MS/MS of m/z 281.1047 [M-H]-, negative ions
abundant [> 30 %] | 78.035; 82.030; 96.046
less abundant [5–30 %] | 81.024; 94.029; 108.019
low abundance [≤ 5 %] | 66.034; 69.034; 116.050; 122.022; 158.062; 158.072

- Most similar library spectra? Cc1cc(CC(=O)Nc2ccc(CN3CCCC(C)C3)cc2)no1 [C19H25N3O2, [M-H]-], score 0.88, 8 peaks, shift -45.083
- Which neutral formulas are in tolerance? C15H14N4O2 (+1.1 ppm), C13H19N2O3P (-4.8 ppm), C14H18O6 (+5.8 ppm); 27 CHNOPSFCl formulas within 10 ppm
- Best-fit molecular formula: C15H14N4O2
- Top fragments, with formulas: 108.019 C4H2N3O-, 96.046 C5H6NO-, 94.029 C5H4NO-, 82.030 C4H4NO-, 81.024 C4H3NO-, 78.035 C5H4N-, 66.034 C4H4N-
- Connectivity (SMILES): Cc1cc(CC(=O)Nc2ccnn2-c2ccccc2)no1
- Molecule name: 2-(5-methyl-1,2-oxazol-3-yl)-N-(1-phenyl-1H-pyrazol-5-yl)acetamide
- Which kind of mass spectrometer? Bruker timsTOF Pro 2
- Which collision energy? 40 eV
- Collision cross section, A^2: 165.9
